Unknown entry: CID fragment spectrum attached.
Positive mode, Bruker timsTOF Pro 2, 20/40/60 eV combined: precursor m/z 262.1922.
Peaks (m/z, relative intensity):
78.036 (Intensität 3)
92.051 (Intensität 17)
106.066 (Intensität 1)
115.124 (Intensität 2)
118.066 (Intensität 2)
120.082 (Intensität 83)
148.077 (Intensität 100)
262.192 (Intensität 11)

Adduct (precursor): [M+H]+. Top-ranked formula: C15H23N3O. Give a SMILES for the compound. CC1CN(C(=O)CCCc2ccccn2)CC(C)N1.
